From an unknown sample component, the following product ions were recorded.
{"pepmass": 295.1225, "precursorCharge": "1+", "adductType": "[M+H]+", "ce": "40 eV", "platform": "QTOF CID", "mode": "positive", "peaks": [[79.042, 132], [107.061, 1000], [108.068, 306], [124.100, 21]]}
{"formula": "C13H18N4O2S", "groups": "aniline nitrogen, sulfonamide, pyridine, pyrazole", "name": "1-ethyl-N,3,5-trimethyl-N-(pyridin-3-yl)-1H-pyrazole-4-sulfonamide", "smiles": "CCn1nc(C)c(S(=O)(=O)N(C)c2cccnc2)c1C"}
